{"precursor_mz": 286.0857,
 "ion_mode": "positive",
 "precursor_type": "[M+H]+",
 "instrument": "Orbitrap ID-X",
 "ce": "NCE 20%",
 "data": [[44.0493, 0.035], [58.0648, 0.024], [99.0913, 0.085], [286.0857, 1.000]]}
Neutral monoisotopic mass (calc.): 285.0783. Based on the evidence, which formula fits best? C11H15N3O4S. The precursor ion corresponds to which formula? C11H16N3O4S+. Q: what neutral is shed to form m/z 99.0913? C6H5NO4S. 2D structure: O=[N+]([O-])c1ccccc1S(=O)(=O)N1CCCNCC1.
